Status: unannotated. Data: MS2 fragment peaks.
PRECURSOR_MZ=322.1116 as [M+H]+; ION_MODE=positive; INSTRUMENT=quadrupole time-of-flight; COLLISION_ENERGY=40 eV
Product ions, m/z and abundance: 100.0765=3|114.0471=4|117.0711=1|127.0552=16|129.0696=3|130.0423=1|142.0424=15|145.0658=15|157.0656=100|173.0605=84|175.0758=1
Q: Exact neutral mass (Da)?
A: 321.1035
Q: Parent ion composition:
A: C16H20NO4S+
Q: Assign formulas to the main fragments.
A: 157.0656 C11H9O+; 145.0658 C10H9O+; 142.0424 C10H6O+; 127.0552 C10H7+; 114.0471 C9H6+
Q: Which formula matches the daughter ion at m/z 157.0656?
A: C11H9O+
Q: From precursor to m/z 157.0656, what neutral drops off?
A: C5H11NO3S
Q: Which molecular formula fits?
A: C16H19NO4S
Q: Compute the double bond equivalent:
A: 8
Q: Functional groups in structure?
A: alcohol; methoxy; sulfonamide; benzene ring; pyrrolidine
Q: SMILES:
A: COc1ccc(S(=O)(=O)N2CCC(CO)C2)c2ccccc12
Q: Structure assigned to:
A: {1-[(4-methoxynaphthalen-1-yl)sulfonyl]pyrrolidin-3-yl}methanol
